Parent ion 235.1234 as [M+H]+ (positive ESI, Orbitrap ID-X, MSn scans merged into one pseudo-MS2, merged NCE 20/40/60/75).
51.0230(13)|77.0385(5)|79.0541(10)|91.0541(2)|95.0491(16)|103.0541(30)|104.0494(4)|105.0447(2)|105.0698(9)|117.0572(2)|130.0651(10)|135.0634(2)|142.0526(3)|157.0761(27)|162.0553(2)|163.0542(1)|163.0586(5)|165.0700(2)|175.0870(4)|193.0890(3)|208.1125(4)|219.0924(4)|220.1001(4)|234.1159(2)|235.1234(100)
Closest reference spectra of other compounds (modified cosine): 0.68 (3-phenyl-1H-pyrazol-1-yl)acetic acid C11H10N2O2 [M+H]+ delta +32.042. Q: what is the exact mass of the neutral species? 234.1157. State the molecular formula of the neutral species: C16H14N2. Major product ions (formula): 220.1001 C15H12N2+, 219.0924 C15H11N2+, 157.0761 C10H9N2+, 79.0541 C6H7+, 77.0385 C6H5+. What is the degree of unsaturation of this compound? 11. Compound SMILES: Cc1cc2ncc(-c3ccccc3)nc2cc1C. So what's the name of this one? 6,7-Dimethyl-2-phenylquinoxaline.
